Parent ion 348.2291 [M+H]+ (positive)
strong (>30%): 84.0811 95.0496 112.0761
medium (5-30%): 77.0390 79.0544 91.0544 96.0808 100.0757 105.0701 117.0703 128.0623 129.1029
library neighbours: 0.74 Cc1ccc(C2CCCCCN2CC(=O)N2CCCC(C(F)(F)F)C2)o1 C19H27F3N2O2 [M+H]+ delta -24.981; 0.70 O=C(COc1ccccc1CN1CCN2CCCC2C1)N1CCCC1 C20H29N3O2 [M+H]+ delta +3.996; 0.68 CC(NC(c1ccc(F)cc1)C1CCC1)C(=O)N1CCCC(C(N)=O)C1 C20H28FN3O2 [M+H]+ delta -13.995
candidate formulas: C16H30FN3O4 (-0.6 ppm), C19H29N3O3 (+2.7 ppm), C12H26FN9O2 (+7.1 ppm), C14H27F2N7O (-7.8 ppm); 20 CHNOPSFCl formulas within 10 ppm
formula: C19H29N3O3
smiles: Cc1ccc(C2CCCCCN2CC(=O)N2CCCC(C(N)=O)C2)o1
instrument: Bruker timsTOF Pro 2
collision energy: 60 eV
ccs: 183.3
